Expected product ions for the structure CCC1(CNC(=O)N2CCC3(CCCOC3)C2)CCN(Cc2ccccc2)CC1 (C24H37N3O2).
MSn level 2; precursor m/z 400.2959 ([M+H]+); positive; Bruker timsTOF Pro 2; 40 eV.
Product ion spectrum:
**over 30%** 259.1812 91.0549
**5 to 30%** 400.2967 167.1182 142.1232
**up to 5%** 169.1341 124.1126
